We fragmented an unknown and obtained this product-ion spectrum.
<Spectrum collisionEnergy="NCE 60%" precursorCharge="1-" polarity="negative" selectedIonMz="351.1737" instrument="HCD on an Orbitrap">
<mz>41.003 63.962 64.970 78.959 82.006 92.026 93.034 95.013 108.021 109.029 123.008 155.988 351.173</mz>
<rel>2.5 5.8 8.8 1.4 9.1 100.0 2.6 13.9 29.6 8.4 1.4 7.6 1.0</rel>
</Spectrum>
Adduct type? [M-H]-. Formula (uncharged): C18H28N2O3S. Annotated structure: CC1CCN(CCC2CCCN2S(=O)(=O)c2cccc(O)c2)CC1.
